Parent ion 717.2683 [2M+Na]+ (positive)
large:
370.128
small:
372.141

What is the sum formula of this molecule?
C19H17N5O2
MS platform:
Bruker timsTOF Pro 2
CE:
20 eV
CCS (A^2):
253.3
